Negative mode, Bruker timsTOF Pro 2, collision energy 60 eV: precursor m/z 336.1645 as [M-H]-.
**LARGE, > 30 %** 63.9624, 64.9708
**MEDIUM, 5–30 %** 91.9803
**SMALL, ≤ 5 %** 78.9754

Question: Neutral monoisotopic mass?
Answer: 337.1712
Question: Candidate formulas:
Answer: C18H27NO3S (+1.8 ppm), C13H22F3N5O2 (-2.3 ppm), C10H23N7O6 (+2.4 ppm), C17H30Cl2FN (-6.4 ppm); 31 CHNOPSFCl formulas within 10 ppm
Question: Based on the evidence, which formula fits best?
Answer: C18H27NO3S
Question: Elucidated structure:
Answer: O=S(=O)(NCC1CCC(c2ccccc2)CC1)C1CCOCC1
Question: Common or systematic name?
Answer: N-[(4-phenylcyclohexyl)methyl]oxane-4-sulfonamide
